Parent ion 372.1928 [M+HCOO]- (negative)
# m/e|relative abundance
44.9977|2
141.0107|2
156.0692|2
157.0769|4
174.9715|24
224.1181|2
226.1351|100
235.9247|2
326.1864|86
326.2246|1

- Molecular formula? C19H25N3O2
- Report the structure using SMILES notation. CC(C)(C)OC(=O)N1CCCC(c2ncc(-c3ccccc3)[nH]2)C1
- Instrument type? Orbitrap ID-X
- Which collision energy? stepped or merged NCE 15/20/60
